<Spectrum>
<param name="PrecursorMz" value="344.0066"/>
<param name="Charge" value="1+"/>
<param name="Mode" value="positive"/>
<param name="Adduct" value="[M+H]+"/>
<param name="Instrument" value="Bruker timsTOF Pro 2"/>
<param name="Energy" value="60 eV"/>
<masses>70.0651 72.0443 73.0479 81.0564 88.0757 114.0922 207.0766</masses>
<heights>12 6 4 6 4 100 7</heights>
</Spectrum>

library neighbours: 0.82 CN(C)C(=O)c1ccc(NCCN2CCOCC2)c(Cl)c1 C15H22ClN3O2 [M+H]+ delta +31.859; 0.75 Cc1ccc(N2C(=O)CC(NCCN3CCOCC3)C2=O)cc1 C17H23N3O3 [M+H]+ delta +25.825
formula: C12H14BrN3O2S
fragments: 114.0922 C6H12NO+; 88.0757 C4H10NO+; 81.0564 C5H7N+; 72.0443 C3H6NO+; 70.0651 C4H8N+
smiles: C=CCN(CCO)Cc1nc(-c2cc(Br)cs2)no1
name: 2-({[3-(4-bromothiophen-2-yl)-1,2,4-oxadiazol-5-yl]methyl}(prop-2-en-1-yl)amino)ethan-1-ol
